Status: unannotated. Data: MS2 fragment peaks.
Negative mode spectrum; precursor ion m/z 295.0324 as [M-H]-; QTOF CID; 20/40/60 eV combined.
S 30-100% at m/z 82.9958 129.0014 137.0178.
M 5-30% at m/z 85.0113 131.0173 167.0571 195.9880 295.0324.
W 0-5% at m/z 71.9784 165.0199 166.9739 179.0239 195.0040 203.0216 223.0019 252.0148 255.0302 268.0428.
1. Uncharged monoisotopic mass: 296.0402
2. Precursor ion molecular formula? C11H11N4O2S2-
3. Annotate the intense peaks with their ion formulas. 131.0173 C5H7O2S-; 129.0014 C5H5O2S-; 82.9958 C4H3S-
4. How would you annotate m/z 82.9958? C4H3S-
5. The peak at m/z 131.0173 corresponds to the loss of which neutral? C6H4N4S
6. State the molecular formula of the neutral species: C11H12N4O2S2
7. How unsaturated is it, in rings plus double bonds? 8
8. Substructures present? lactone; thioether; thiophene
9. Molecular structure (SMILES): CC1CC(Sc2nnnn2Cc2cccs2)C(=O)O1
10. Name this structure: 5-methyl-3-({1-[(thiophen-2-yl)methyl]-1H-1,2,3,4-tetrazol-5-yl}sulfanyl)oxolan-2-one
